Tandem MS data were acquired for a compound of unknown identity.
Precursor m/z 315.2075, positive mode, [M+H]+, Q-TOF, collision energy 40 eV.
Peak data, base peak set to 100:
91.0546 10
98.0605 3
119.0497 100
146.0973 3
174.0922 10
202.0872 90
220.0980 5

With [M+H]+ as the ion type, we get M = 315.2075 - 1.0073 = 314.2002.
The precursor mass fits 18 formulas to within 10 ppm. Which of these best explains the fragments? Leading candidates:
C19H26N2O2 +2.5 ppm, 98%
C9H24F2N8O2 +3.8 ppm, 47%
C12H23FN8O +7.4 ppm, 53%
C19H26N2O2 explains the most fragment signal, so it is taken as the formula (+2.5 ppm, 8 rings plus double bonds).
Proposed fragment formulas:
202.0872 C12H12NO2+, loss of C7H15N
174.0922 C11H12NO+, loss of C8H15NO
146.0973 C10H12N+, loss of C9H15NO2
119.0497 C8H7O+, loss of C11H20N2O
91.0546 C7H7+, loss of C12H20N2O2; benzyl/tropylium
Possible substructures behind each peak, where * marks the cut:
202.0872 *C(=O)c1cccc(CN2CCCC2=O)c1
174.0922 *c1cccc(CN2CCCC2=O)c1
119.0497 *Cc1cccc(C(*)=O)c1
91.0546 *Cc1cccc(*)c1
Here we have 3-[(2-oxopyrrolidin-1-yl)methyl]-N-{[1-(propan-2-yl)cyclopropyl]methyl}benzamide, C19H26N2O2, whose SMILES is CC(C)C1(CNC(=O)c2cccc(CN3CCCC3=O)c2)CC1.
